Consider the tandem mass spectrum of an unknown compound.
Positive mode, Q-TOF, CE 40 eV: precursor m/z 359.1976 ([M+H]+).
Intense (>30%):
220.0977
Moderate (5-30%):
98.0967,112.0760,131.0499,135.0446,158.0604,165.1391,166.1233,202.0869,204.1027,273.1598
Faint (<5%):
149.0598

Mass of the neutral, [M+H]+ basis: 359.1976 - 1.0073 = 358.1903 Da
There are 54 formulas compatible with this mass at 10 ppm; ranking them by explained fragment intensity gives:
C20H26N2O4 +3.0 ppm, 100%
C14H27N6O3P +5.9 ppm, 94%
C13H23FN8O3 +7.3 ppm, 94%
C13H26N8O2S +1.1 ppm, 89%
Best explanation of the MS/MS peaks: C20H26N2O4 (+3.0 ppm, RDBE 9).
Consistent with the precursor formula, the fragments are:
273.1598 C16H21N2O2+, loss of C4H6O2
220.0977 C12H14NO3+, loss of C8H13NO
204.1027 C12H14NO2+, loss of C8H13NO2
166.1233 C10H16NO+, loss of C10H11NO3
131.0499 C9H7O+, loss of C11H20N2O3
Parts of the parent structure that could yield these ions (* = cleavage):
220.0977 *CCN(*)C(=O)CCc1ccc(C(=O)O)cc1
166.1233 *CCN(CC(*)(C)C)C(=O)C1CC1
What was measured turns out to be c1cc(C(=O)O)ccc1CCC(=O)N1CCN(C(=O)C2CC2)CC1(C)C, i.e. C20H26N2O4.
